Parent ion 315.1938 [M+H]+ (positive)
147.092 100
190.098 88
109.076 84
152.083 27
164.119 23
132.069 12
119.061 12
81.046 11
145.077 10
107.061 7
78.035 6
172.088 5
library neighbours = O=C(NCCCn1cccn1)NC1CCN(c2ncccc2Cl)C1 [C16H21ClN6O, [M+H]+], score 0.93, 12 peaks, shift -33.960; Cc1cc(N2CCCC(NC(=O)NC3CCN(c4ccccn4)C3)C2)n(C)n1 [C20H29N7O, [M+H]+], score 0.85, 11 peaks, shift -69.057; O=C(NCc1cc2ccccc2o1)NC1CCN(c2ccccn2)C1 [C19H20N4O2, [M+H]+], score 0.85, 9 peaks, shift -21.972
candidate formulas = C18H25F3O (+2.5 ppm), C16H22N6O (+3.2 ppm), C10H24F2N6O3 (-4.0 ppm), C13H28F2N2O2S (+8.2 ppm), C18H31ClS (+9.6 ppm); 22 CHNOPSFCl formulas within 10 ppm
formula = C16H22N6O
rdbe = 9
smiles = O=C(NCCCn1cccn1)NC1CCN(c2ccccn2)C1
instrument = Bruker timsTOF Pro 2
collision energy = 40 eV
ccs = 168.6
